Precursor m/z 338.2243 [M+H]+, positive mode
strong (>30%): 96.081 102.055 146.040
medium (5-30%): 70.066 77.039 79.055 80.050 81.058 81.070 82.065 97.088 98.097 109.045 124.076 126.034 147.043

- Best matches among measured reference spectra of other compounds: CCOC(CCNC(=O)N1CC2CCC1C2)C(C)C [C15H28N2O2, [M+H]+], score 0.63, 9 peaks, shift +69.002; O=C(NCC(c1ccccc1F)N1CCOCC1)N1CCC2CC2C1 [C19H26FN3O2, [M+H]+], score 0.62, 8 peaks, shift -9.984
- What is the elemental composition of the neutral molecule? C18H28FN3O2
- Which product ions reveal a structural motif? 109.045 = fluorobenzyl, 77.039 = phenyl
- How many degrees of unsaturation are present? 6
- Functional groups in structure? methoxy; tertiary amine; urea; benzene ring; piperidine; aryl fluoride
- Any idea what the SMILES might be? COCC1CCCN(C(=O)NCC(c2ccc(F)cc2)N(C)C)C1
- What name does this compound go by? N-[2-(dimethylamino)-2-(4-fluorophenyl)ethyl]-3-(methoxymethyl)piperidine-1-carboxamide
- Instrument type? Bruker timsTOF Pro 2
- CE: 60 eV
- CCS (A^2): 182.1
